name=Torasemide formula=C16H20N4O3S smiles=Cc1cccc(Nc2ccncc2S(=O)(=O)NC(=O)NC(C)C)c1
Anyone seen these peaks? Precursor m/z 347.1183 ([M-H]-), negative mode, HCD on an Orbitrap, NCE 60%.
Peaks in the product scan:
	48.9748 -> 52
	57.9751 -> 8
	60.9748 -> 15
	77.9649 -> 40
	92.0374 -> 41
	93.0452 -> 15
	105.0578 -> 10
	108.0323 -> 59
	150.9963 -> 11
	155.9991 -> 15
	181.0630 -> 17
	181.0767 -> 24
	183.0919 -> 27
	194.0714 -> 10
	195.0792 -> 100
	196.0871 -> 71
	198.1027 -> 29
	210.0663 -> 7
	226.0433 -> 13
	262.0644 -> 56
